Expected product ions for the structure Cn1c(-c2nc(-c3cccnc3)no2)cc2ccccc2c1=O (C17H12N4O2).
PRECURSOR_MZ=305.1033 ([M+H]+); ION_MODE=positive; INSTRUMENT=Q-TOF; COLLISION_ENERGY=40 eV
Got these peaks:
      m/z  Relative       Ion
-----------------------------
   89.039       127
  105.045       527
  121.040      1000
  131.050       158
  158.060       324  C10H8NO+
  219.080        64
  262.095       264
  305.103       117 C17H13N4O2+
Collision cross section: 179.8
